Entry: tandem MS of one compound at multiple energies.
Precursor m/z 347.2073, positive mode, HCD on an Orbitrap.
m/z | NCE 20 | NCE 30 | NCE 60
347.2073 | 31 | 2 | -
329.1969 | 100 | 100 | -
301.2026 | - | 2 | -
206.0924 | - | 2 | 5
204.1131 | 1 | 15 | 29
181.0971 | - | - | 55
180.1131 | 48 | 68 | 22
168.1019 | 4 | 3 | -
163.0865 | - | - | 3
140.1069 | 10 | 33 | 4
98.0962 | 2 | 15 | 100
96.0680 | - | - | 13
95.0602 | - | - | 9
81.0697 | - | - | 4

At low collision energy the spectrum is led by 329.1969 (C18H25N4O2+); at high energy, 98.0962 (C6H12N+) takes over.
{"adduct": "[M+H]+", "formula": "C18H26N4O3", "smiles": "O1CCN(c2ccc(NC(=O)C3(NC(C)=O)CCCCC3)nc2)CC1"}
